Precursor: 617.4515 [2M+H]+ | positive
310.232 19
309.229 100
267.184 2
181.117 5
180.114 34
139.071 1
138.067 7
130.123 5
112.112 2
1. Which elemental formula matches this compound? C16H28N4O2
2. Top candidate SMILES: Cc1nn(C(C)C)c(C)c1NC(=O)N1CCC(C(C)O)CC1
3. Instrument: Bruker timsTOF Pro 2
4. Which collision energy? stepped 20/40/60 eV
5. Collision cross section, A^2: 258.0
